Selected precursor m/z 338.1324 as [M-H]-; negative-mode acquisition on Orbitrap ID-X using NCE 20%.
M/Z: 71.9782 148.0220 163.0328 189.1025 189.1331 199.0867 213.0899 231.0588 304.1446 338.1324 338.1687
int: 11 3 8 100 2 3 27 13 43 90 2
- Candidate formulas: C11H22F5N3OS (-2.1 ppm), C19H21N3OS (-2.5 ppm), C11H23ClFN7S (-3.4 ppm), C19H18FN3O2 (+4.0 ppm), C14H24F2NO4P (-4.2 ppm); 27 CHNOPSFCl formulas within 5 ppm
- Elemental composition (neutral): C19H21N3OS
- Any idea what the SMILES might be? Cc1ccc(C2CC2C(=O)NNC(=S)NCc2ccccc2)cc1
- Title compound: N-benzyl-2-{[2-(4-methylphenyl)cyclopropyl]carbonyl}hydrazinecarbothioamide
